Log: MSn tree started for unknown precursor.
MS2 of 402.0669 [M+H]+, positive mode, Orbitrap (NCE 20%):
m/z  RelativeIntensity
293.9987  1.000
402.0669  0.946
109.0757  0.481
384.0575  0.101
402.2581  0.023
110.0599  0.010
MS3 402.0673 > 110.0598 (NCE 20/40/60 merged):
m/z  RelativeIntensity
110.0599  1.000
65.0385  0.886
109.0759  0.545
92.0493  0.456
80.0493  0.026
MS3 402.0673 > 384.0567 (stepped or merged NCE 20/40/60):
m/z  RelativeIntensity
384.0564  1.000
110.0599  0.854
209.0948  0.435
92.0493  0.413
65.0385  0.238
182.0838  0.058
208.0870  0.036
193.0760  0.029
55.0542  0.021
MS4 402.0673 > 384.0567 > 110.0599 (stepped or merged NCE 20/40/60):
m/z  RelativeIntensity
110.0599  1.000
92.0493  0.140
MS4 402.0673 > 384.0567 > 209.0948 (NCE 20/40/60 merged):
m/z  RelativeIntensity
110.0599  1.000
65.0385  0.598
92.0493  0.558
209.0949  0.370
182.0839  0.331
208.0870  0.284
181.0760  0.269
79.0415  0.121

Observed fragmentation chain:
C19H17ClN3O3S+ -(H2O)-> C19H15ClN3O2S+ -(C6H4ClO2S)-> C13H11N3+
1. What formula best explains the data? C19H16ClN3O3S
2. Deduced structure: O=C(NCc1ccccn1)c1ccc(NS(=O)(=O)c2cccc(Cl)c2)cc1
